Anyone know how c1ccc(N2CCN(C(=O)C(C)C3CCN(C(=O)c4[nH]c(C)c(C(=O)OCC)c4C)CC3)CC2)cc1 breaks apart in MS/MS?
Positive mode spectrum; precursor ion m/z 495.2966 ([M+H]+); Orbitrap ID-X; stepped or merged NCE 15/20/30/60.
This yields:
strong (>30%): 82.065 140.107 302.223
medium (5-30%): 121.065 163.123 328.202 495.296
weak (<5%): 97.064 166.050 417.159
